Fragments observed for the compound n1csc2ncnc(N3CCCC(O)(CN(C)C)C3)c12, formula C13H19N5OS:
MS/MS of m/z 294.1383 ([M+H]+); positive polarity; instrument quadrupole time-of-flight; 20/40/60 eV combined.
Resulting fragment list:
ions = [(77.0392,62),(79.0548,33,"C6H7+"),(94.0659,24,"C6H8N+"),(135.9969,47,"C5H2N3S+"),(153.0233,96,"C5H5N4S+"),(165.0234,22,"C6H5N4S+"),(189.0268,21),(203.0387,33,"C9H7N4S+"),(215.0397,21,"C10H7N4S+"),(231.0703,765,"C11H11N4S+"),(249.0811,37,"C11H13N4OS+"),(294.1390,1000,"C13H20N5OS+")]
